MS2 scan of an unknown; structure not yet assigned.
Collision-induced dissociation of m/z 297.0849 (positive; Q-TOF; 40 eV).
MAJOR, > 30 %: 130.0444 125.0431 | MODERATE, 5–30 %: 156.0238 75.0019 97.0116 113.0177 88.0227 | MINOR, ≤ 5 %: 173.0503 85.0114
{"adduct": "[M+H]+", "formula": "C12H16N4OS2", "smiles": "N(C(=O)NC(C)(C)c1cccs1)c1nnc(CC)s1"}
